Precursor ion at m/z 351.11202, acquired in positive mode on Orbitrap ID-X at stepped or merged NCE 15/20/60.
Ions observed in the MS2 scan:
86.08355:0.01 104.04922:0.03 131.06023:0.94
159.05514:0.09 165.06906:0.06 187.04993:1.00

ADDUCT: [M+H]+
FORMULA: C15H18N4O4S
SMILES: CS(=O)(=O)N1CCN(C(=O)Cn2c(=O)cnc3ccccc32)CC1
